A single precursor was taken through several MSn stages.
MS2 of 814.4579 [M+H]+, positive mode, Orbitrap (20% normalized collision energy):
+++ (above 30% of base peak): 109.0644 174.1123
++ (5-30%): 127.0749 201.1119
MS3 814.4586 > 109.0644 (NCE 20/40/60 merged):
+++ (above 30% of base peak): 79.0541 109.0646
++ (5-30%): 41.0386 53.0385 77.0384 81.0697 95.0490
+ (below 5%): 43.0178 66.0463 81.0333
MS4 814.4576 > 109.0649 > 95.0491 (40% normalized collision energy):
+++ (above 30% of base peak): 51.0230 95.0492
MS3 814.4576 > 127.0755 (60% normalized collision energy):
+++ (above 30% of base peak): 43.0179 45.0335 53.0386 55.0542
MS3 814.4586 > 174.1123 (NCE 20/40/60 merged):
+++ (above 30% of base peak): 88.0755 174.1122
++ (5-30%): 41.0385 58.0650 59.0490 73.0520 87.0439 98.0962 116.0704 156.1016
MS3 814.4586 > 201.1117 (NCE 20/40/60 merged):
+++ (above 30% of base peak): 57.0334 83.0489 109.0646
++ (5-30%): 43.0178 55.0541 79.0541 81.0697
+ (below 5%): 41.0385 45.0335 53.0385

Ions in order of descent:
C41H68NO15+ -(C34H59NO14)-> C7H9O+ -(CH2)-> C6H7O+
C41H68NO15+ -(C34H57NO13)-> C7H11O2+
C41H68NO15+ -(C33H52O12)-> C8H16NO3+
C41H68NO15+ -(C31H51NO11)-> C10H17O4+
Formula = C41H67NO15
Smiles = CCC(=O)OC1CC(=O)OC(C)CC=CC=CC(O)C(C)CC(CC=O)C(OC2OC(C)C(OC3CC(C)(O)C(OC(=O)CC)C(C)O3)C(N(C)C)C2O)C1OC
Name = Midecamycin
Reported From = Streptomyces mycarofaciens, Streptomyces fradiae
